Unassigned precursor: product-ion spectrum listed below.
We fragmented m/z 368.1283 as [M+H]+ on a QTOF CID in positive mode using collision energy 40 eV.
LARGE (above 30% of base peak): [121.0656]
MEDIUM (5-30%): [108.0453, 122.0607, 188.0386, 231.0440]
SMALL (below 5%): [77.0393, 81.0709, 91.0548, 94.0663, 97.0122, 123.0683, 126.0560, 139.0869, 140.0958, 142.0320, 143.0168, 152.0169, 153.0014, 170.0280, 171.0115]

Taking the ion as [M+H]+, the neutral mass is 368.1283 - 1.0073 = 367.1210 Da.
Taking C16H21N3O5S from the 96 candidates at 10 ppm (+2.3 ppm error, RDBE 8).
The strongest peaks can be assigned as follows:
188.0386 C7H10NO3S+, loss of C9H12N2O2
143.0168 C6H7O2S+, loss of C10H15N3O3
123.0683 C7H9NO+, loss of C9H13N2O4S
122.0607 C7H8NO+, loss of C9H14N2O4S
121.0656 C8H9O+, loss of C8H13N3O4S; methoxybenzyl
108.0453 C6H6NO+, loss of C10H16N2O4S
Candidate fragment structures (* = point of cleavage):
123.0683 *NCc1ccc(O*)cc1
122.0607 *NCc1ccc(O*)cc1
121.0656 *Cc1ccc(OC)cc1
Taken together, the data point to COc1ccc(CNC(=O)N2CC3(C2)C(C(N)=O)CCS3(=O)=O)cc1 (C16H21N3O5S).
